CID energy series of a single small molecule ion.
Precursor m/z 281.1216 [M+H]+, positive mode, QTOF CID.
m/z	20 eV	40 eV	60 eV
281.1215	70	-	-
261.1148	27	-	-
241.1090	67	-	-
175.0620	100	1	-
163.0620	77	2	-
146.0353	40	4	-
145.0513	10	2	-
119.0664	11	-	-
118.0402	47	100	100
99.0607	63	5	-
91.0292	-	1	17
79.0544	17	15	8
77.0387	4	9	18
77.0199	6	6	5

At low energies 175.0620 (C8H7N4O+) dominates the spectrum; 118.0402 (C6H4N3+) does so at high energies.
1. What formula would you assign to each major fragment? 261.1148 C13H14FN4O+; 241.1090 C13H13N4O+; 175.0620 C8H7N4O+; 163.0620 C7H7N4O+; 146.0353 C7H4N3O+; 145.0513 C7H5N4+; 119.0664 C6H9F2+; 118.0402 C6H4N3+
2. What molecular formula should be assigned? C13H14F2N4O
3. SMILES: CC1(C)C(CNC(=O)c2ncnc3[nH]ccc23)C1(F)F
